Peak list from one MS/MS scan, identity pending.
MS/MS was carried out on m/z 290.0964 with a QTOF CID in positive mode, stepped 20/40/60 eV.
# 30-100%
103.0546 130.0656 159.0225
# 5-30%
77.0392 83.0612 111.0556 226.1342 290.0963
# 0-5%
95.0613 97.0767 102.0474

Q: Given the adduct [M+H-NH3]+, what is the neutral mass? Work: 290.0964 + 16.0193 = 306.1157 Da.
Accurate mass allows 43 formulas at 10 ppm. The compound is C14H18N4O2S (+2.0 ppm, 8 rings plus double bonds).
Peak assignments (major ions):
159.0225 C5H7N2O2S+, loss of C9H9N
130.0656 C9H8N+, loss of C5H8N2O2S
103.0546 C8H7+, loss of C6H9N3O2S
95.0613 C5H7N2+, loss of C9H9NO2S
83.0612 C4H7N2+, loss of C10H9NO2S
77.0392 C6H5+, loss of C8H11N3O2S; phenyl
Substructure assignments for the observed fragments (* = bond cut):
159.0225 *S(=O)(=O)c1c(C)cnn1C
130.0656 *C1Cc2ccccc2C1N
95.0613 *c1c(C)cnn1C
77.0392 *c1ccccc1*
Name: N-[(1R,2R)-1-amino-2,3-dihydro-1H-inden-2-yl]-1,4-dimethyl-1H-pyrazole-5-sulfonamide; Formula: C14H18N4O2S; SMILES: Cc1cnn(C)c1S(=O)(=O)NC1Cc2ccccc2C1N
